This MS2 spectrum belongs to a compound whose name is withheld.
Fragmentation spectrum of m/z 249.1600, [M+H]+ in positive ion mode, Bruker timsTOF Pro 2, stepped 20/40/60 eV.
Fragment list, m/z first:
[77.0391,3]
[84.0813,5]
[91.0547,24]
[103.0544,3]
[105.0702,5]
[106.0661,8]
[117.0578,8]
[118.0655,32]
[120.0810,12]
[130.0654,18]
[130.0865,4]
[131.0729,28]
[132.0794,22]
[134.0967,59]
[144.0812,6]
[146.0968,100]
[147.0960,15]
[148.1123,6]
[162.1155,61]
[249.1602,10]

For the [M+H]+ case the neutral comes to 249.1600 - 1.0073 = 248.1527 Da.
Exam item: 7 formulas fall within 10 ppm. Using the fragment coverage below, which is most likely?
C14H20N2O2 +1.0 ppm, 89%
C11H21FN2O3 -3.6 ppm, 4%
C7H17FN8O +7.2 ppm, 82%
Taking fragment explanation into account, C14H20N2O2 ranks highest (+1.0 ppm; RDBE 6).
The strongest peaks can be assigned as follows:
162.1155 C10H14N2+, loss of C4H7O2
146.0968 C10H12N+, loss of C4H9NO2
134.0967 C9H12N+, loss of C5H9NO2
132.0794 C9H10N+, loss of C5H11NO2
131.0729 C9H9N+, loss of C5H12NO2
118.0655 C8H8N+, loss of C6H13NO2
91.0547 C7H7+, loss of C7H14N2O2; benzyl/tropylium
Fragment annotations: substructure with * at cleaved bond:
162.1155 *N1CCN(C)c2ccccc2C1
146.0968 *CCN(C)c1ccccc1C*
91.0547 *Cc1ccccc1*
Everything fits CCC(C(=O)O)N1CCN(C)c2ccccc2C1, a C14H20N2O2 molecule.
